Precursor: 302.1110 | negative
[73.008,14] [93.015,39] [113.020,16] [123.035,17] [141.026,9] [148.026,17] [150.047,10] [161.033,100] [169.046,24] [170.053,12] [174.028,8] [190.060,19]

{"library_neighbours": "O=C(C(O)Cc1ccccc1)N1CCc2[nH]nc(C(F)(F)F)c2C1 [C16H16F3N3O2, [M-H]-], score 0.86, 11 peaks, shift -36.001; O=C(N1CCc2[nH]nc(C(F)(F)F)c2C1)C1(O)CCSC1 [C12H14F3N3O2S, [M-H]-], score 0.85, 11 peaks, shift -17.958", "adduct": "[M-H]-", "formula": "C13H16F3N3O2", "rdbe": "6", "name": "2-cyclopropyl-2-hydroxy-1-[3-(trifluoromethyl)-1H,4H,5H,6H,7H-pyrazolo[4,3-c]pyridin-5-yl]propan-1-one", "smiles": "CC(O)(C(=O)N1CCc2[nH]nc(C(F)(F)F)c2C1)C1CC1", "instrument": "Bruker timsTOF Pro 2", "collision_energy": "60 eV", "ccs": "163.3"}
